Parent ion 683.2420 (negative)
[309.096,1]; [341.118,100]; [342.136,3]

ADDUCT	[2M-H]-
FORMULA	C15H22N2O5S
PRECURSOR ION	C30H43N4O10S2-
RDBE	6
INSTRUMENT	Bruker timsTOF Pro 2
COLLISION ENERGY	20 eV
CCS	243.1
